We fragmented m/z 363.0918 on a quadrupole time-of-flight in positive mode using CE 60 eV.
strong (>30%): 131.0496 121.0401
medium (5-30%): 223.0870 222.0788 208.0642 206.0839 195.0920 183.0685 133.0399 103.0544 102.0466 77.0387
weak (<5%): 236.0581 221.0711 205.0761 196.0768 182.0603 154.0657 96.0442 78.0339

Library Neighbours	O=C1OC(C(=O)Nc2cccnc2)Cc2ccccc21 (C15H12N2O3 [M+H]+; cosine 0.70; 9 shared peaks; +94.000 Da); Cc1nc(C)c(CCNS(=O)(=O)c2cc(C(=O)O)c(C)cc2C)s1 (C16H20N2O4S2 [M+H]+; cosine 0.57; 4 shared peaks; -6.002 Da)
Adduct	[M+H]+
Formula	C19H14N4O2S
Fragments	223.0870 C14H11N2O+; 222.0788 C14H10N2O+; 206.0839 C14H10N2+; 195.0920 C13H11N2+; 131.0496 C9H7O+; 121.0401 C6H5N2O+; 103.0544 C8H7+; 77.0387 C6H5+
Smiles	O=C(Nc1ccncc1)c1oc2ccccc2c1CSc1ncccn1
Name	N-(pyridin-4-yl)-3-[(pyrimidin-2-ylsulfanyl)methyl]-1-benzofuran-2-carboxamide
